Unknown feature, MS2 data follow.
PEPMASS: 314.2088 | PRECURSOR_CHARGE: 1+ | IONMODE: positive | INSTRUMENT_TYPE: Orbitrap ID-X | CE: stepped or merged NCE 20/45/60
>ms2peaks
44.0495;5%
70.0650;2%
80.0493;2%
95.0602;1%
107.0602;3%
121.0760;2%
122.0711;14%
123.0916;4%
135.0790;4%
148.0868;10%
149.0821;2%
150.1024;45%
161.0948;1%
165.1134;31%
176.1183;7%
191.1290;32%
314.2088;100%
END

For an [M+H]+ ion, the uncharged species has mass 314.2088 - 1.0073 = 313.2015 Da.
5 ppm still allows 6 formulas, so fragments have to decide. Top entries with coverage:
C16H23N7 +0.1 ppm, 100%
C13H24FN7O -3.6 ppm, 100%
C15H27N3O4 +4.4 ppm, 49%
Rather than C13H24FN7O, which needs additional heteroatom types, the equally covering C16H23N7 is selected (+0.1 ppm, RDBE 9).
How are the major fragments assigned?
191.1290 C10H15N4+, loss of C6H9N3
176.1183 C10H14N3+, loss of C6H10N4
165.1134 C8H13N4+, loss of C8H11N3
150.1024 C8H12N3+, loss of C8H12N4
148.0868 C8H10N3+, loss of C8H14N4
135.0790 C7H9N3+, loss of C9H15N4
122.0711 C6H8N3+, loss of C10H16N4
107.0602 C6H7N2+, loss of C10H17N5
44.0495 C2H6N+, loss of C14H18N6
Observed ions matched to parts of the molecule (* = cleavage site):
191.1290 *N1CCN(c2cc(CC)ncn2)CC1
176.1183 *CCN(CC*)c1cc(CC)ncn1
122.0711 *c1ccc(N(C)C)nn1
107.0602 *c1cc(CC)ncn1
The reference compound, c1nc(CC)cc(N2CCN(c3ccc(N(C)C)nn3)CC2)n1, has the formula C16H23N7.
